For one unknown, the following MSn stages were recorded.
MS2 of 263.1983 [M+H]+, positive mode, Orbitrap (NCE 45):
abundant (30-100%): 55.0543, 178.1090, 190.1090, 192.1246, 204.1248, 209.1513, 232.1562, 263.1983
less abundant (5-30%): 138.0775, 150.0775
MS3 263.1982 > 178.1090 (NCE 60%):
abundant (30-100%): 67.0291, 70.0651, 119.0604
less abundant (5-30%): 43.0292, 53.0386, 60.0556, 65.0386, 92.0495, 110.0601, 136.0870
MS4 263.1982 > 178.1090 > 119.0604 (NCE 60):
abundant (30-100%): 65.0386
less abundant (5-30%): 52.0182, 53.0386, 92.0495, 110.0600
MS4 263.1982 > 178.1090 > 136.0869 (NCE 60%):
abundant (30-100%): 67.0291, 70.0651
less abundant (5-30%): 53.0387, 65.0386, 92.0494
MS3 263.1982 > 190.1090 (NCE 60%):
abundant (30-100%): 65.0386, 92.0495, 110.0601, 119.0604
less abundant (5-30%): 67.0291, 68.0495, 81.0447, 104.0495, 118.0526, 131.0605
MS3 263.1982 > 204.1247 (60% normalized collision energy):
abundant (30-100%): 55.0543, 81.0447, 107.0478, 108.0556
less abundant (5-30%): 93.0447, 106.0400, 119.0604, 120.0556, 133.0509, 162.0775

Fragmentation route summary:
C13H23N6+ -(C5H11N)-> C8H12N5+ -(CH5N3)-> C7H7N2+
C13H23N6+ -(C5H11N)-> C8H12N5+ -(CH2N2)-> C7H10N3+
C13H23N6+ -(C4H11N)-> C9H12N5+
C13H23N6+ -(C3H9N)-> C10H14N5+
formula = C13H22N6
name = Adriforant
smiles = CNC1CCN(c2cc(NCC3CC3)nc(N)n2)C1
